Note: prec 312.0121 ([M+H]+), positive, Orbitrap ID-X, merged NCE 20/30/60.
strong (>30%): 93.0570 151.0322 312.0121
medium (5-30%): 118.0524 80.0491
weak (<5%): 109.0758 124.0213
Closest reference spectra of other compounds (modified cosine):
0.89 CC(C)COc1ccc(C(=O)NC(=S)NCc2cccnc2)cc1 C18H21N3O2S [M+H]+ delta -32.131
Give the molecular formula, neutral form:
C13H11Cl2N3S
Which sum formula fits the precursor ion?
C13H12Cl2N3S+
Fragment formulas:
151.0322 C7H7N2S+; 109.0758 C6H9N2+; 93.0570 C6H7N+; 80.0491 C5H6N+
Name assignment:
1-(2,4-dichlorophenyl)-3-(pyridin-4-ylmethyl)thiourea
Output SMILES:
S=C(NCc1ccncc1)Nc1ccc(Cl)cc1Cl
